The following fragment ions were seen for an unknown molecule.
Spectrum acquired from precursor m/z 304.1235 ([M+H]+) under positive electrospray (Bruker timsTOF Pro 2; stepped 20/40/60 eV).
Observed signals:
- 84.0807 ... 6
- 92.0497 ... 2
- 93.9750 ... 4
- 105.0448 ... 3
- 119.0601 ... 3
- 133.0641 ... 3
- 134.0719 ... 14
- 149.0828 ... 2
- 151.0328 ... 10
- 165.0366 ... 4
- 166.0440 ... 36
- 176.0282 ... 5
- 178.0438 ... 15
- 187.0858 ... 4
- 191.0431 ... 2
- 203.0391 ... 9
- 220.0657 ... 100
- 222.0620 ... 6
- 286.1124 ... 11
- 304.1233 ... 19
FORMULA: C14H17N5OS
NAME: 3-{[(5-butyl-1,2,4-oxadiazol-3-yl)methyl]sulfanyl}-5,6-dimethylpyridazine-4-carbonitrile
SMILES: CCCCc1nc(CSc2nnc(C)c(C)c2C#N)no1
